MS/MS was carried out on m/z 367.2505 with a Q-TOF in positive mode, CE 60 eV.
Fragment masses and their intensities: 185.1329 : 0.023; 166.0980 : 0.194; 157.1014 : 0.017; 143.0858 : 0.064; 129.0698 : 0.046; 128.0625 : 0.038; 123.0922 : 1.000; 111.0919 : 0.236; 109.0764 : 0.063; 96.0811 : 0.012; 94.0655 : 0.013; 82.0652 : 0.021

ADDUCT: [M+H]+
PRECURSOR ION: C22H31N4O+
FORMULA: C22H30N4O
GROUPS: urea, benzene ring, pyrazole
SMILES: Cc1nn(C)c(C)c1CNC(=O)NC1CC2CCC(C)(C)c3cccc1c32
NAME: 1-(5,5-dimethyl-1,2,2a,3,4,5-hexahydroacenaphthylen-1-yl)-3-[(1,3,5-trimethyl-1H-pyrazol-4-yl)methyl]urea
